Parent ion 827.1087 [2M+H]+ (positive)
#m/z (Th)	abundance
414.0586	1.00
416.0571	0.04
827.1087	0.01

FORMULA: C19H15N3O4S2
INSTRUMENT: Bruker timsTOF Pro 2
COLLISION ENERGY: 20 eV
CCS: 270.6
